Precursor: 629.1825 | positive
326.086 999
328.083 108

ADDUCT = [2M+Na]+
FORMULA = C13H21NO3S2
RDBE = 4
INSTRUMENT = Bruker timsTOF Pro 2
COLLISION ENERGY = 20 eV
CCS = 253.9
